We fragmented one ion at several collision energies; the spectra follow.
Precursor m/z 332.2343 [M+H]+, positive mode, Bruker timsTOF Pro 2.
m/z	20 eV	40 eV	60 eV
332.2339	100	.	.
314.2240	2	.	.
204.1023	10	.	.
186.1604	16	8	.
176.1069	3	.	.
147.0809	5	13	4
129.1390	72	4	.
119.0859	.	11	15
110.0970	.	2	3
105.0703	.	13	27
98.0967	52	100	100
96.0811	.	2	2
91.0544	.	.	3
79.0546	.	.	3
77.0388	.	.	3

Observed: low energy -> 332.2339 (C19H30N3O2+) base peak; high energy -> 98.0967 (C6H12N+) base peak.
{"fragments": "186.1604 C9H20N3O+, 147.0809 C10H11O+, 129.1390 C7H17N2+, 119.0859 C9H11+, 105.0703 C8H9+, 98.0967 C6H12N+", "formula": "C19H29N3O2", "smiles": "CNCC1CCN(C(=O)CNC(=O)CCc2ccc(C)cc2)CC1"}
